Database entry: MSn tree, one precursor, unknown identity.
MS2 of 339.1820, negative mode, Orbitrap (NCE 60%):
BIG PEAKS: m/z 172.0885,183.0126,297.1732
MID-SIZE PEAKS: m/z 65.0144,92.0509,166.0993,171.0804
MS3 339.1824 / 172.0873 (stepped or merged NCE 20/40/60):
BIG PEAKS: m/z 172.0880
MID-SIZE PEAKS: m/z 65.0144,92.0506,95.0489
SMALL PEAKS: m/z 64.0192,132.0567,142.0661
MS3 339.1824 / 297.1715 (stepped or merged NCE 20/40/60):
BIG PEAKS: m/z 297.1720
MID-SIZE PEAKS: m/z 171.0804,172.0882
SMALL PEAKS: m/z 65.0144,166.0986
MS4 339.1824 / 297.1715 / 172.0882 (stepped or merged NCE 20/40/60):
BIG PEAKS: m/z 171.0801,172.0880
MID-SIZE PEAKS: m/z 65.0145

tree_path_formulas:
C19H23N4O2-, minus C9H13NO2 gives C10H10N3-
C19H23N4O2-, minus C2H2O gives C17H21N4O-, minus C7H11NO gives C10H10N3-
Question: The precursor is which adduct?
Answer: [M-H]-
Question: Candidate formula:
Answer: C19H24N4O2
Question: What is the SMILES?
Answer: CC(=O)NC1(C(=O)Nc2cc(C)n(-c3ccccc3)n2)CCCCC1
